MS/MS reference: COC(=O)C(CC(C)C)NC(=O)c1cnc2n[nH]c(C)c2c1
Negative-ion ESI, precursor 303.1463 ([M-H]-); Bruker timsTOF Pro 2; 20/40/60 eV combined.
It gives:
major (> 30 %): 131.0490 / 243.1252 [C13H15N4O-] / 303.1464 [C15H19N4O3-]
moderate (5–30 %): 132.0564 [C7H6N3-] / 157.0524 [C8H5N4-] / 159.0432 / 227.1300 [C13H15N4-] / 271.1204 [C14H15N4O2-]
Collision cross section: 184.3
